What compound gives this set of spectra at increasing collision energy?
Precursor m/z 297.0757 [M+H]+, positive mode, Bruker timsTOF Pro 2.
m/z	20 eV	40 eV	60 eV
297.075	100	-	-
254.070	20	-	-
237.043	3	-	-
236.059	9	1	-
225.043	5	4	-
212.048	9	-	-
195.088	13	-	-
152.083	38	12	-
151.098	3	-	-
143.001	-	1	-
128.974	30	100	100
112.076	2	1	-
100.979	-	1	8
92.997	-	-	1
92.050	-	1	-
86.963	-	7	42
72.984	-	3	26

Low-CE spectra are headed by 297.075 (C12H14ClN4O3+); high-CE spectra are headed by 128.974 (C5H2ClO2+).
Write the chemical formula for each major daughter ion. 254.070 C11H13ClN3O2+; 195.088 C8H11N4O2+; 152.083 C7H10N3O+; 128.974 C5H2ClO2+; 72.984 C3H2Cl+
Which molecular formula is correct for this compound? C12H13ClN4O3
Molecular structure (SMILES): Nc1nnc(C2CCCN(C(=O)c3ccoc3Cl)C2)o1
